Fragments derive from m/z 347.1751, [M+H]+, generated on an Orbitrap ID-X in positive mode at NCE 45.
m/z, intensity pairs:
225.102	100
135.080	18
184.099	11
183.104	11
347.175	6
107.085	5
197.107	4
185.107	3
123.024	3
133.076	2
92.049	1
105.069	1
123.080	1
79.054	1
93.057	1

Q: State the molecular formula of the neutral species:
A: C22H22N2O2
Q: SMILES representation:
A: Cc1ccc(OCC(=O)Nc2ccc(Cc3ccncc3)cc2)cc1C
